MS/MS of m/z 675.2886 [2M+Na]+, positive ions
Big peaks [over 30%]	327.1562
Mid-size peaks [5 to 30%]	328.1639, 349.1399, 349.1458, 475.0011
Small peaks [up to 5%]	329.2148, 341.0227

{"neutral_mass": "326.1491", "formula": "C16H18N6O2", "precursor_ion": "C32H36N12NaO4+", "instrument": "Bruker timsTOF Pro 2", "collision_energy": "40 eV", "ccs": "237.3"}
